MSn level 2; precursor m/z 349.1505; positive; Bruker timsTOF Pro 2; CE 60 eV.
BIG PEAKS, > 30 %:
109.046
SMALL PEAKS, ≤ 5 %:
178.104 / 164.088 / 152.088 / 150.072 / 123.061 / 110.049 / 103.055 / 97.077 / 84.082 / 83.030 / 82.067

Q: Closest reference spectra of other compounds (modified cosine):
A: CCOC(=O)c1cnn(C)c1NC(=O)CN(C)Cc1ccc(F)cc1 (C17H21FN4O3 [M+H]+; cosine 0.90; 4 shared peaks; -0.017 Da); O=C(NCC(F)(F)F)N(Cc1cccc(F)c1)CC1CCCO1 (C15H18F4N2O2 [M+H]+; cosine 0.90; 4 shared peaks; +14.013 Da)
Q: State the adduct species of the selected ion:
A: [M+H]+
Q: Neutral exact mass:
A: 348.1420
Q: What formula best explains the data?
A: C17H21FN4OS
Q: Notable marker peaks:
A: 109.046 = fluorobenzyl
Q: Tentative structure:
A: c1ccc(CN2CCCN(CC(=O)Nc3nccs3)CC2)c(F)c1
Q: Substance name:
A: 2-{4-[(2-fluorophenyl)methyl]-1,4-diazepan-1-yl}-N-(1,3-thiazol-2-yl)acetamide
